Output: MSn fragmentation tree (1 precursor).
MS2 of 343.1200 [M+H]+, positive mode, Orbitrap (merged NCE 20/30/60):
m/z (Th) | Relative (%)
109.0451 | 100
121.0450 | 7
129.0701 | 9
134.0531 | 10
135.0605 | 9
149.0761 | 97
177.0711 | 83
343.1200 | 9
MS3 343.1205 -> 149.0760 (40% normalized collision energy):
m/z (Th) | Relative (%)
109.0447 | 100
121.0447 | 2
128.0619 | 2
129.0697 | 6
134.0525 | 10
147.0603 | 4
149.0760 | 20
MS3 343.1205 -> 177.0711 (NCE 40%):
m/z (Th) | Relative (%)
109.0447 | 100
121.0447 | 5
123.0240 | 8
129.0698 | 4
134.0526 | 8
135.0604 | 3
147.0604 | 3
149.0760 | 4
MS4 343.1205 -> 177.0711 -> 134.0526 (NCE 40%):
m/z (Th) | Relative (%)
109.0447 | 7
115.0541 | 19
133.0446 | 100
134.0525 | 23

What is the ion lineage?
C17H16FN4O3+ -(C7H6N4O3)-> C10H10F+
Give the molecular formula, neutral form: C17H15FN4O3
Propose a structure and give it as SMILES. Cn1cc(-c2noc(C3(Cc4ccc(F)cc4)CC3)n2)c(=O)[nH]c1=O
